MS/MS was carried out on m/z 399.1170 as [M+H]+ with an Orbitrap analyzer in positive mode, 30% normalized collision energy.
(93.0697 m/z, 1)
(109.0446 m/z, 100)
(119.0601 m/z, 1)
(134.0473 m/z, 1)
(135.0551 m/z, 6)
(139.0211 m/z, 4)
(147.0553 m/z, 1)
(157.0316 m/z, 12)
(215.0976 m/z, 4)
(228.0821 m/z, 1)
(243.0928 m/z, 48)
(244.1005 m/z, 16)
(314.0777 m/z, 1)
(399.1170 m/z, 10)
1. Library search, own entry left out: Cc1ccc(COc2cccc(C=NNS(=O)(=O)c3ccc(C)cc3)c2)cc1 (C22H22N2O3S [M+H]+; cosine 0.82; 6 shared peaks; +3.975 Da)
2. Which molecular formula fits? C21H19FN2O3S
3. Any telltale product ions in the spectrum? 109.0446 = fluorobenzyl
4. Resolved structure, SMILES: Cc1ccc(S(=O)(=O)NN=Cc2ccc(OCc3ccccc3F)cc2)cc1
